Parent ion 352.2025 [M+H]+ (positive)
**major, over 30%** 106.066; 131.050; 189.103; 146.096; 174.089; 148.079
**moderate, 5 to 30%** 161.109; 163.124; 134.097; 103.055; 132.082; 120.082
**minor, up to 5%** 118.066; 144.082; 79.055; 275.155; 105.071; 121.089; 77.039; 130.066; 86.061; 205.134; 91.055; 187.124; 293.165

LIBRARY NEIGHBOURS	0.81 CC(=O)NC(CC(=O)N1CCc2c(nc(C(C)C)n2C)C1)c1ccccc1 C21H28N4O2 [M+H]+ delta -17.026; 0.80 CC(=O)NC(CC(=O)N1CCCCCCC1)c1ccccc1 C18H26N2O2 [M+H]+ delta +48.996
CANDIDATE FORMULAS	C15H31Cl2N5 (-1.2 ppm), C21H25N3O2 (+1.6 ppm), C11H23F2N9O2 (+2.7 ppm), C13H30ClN7S (-5.6 ppm), C13H26FN5O5 (+9.8 ppm); 34 CHNOPSFCl formulas within 10 ppm
FORMULA	C21H25N3O2
PRECURSOR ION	C21H26N3O2+
SMILES	CC(=O)NC(CC(=O)N1CCN(C)c2ccccc2C1)c1ccccc1
INSTRUMENT	Bruker timsTOF Pro 2
COLLISION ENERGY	40 eV
CCS	184.0
